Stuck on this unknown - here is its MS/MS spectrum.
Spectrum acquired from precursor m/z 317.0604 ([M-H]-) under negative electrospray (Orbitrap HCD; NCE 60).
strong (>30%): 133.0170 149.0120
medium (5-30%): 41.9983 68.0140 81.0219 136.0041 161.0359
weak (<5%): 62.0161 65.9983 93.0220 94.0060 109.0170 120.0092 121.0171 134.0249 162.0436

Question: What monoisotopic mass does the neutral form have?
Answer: 318.0674
Question: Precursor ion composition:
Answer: C15H13N2O4S-
Question: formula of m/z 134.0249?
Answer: C7H4NO2-
Question: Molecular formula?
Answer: C15H14N2O4S
Question: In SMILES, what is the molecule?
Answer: CN(Cc1ccccc1)S(=O)(=O)c1ccc2[nH]c(=O)oc2c1
